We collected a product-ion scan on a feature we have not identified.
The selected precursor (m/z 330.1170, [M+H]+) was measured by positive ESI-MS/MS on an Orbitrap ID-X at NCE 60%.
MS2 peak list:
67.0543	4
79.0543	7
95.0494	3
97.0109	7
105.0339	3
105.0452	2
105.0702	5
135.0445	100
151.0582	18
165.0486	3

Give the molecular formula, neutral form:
C18H19NO3S
SMILES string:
COC(=O)c1ccc(C(=O)N(CCc2cccs2)C2CC2)cc1
